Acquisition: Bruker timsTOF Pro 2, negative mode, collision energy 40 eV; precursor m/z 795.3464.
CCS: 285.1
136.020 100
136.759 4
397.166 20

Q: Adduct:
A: [2M-H]-
Q: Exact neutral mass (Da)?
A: 398.1754
Q: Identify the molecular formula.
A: C21H23FN4O3
Q: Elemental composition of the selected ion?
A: C42H45F2N8O6-
Q: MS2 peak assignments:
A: 136.020 C7H3FNO-
Q: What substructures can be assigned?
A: amide; nitrile; benzene ring; piperidine; pyrazole; aryl fluoride
Q: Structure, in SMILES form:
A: C(#N)c1ccc(OC2CCN(C(=O)c3n[nH]c4c3CC(C)OC4C)CC2)c(F)c1
